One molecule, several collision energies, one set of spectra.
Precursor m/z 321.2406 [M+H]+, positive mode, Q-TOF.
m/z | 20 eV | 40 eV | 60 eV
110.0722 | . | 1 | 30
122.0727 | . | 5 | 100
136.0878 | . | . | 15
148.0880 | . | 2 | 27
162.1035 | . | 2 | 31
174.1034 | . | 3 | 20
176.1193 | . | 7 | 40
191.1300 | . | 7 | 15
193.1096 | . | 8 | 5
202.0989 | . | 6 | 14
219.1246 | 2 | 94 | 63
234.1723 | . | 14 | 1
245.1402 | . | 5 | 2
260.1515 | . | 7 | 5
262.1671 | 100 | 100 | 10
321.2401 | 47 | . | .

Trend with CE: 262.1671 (C13H20N5O+) dominant early, 122.0727 (C6H8N3+) dominant late.
Question: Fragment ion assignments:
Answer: 262.1671 C13H20N5O+, 234.1723 C12H20N5+, 219.1246 C11H15N4O+, 202.0989 C11H12N3O+, 191.1300 C10H15N4+, 176.1193 C10H14N3+, 174.1034 C10H12N3+, 162.1035 C9H12N3+
Question: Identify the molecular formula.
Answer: C16H28N6O
Question: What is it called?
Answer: N-ethyl-N-methyl-3-[5-(piperazin-1-yl)-1H-pyrazol-3-yl]piperidine-1-carboxamide
Question: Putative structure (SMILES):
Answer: CCN(C)C(=O)N1CCCC(c2cc(N3CCNCC3)[nH]n2)C1
